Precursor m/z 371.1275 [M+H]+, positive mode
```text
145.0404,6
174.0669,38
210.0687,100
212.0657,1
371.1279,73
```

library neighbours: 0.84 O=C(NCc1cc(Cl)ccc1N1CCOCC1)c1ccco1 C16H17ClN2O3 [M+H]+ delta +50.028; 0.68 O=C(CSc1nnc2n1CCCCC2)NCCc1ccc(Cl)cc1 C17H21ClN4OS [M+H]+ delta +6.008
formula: C19H19ClN4O2
precursor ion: C19H20ClN4O2+
fragments: 210.0687 C11H13ClNO+; 174.0669 C9H8N3O+; 145.0404 C8H5N2O+
rdbe: 12
groups: amide, aniline nitrogen, benzene ring, pyridine, morpholine, imidazole, aryl chloride
smiles: c1ccn2cc(C(=O)NCc3cc(Cl)ccc3N3CCOCC3)nc2c1
instrument: Bruker timsTOF Pro 2
collision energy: 20 eV
ccs: 187.8
